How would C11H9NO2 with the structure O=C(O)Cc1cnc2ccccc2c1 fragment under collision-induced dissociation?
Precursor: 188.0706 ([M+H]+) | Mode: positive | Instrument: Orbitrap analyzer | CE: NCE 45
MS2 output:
115.0539:46 132.0804:26 142.0649:104[C10H8N+] 143.0726:999[C10H9N+] 144.0804:36[C10H10N+] 160.0753:119[C10H10NO+] 170.0597:145[C11H8NO+] 188.0703:330[C11H10NO2+]
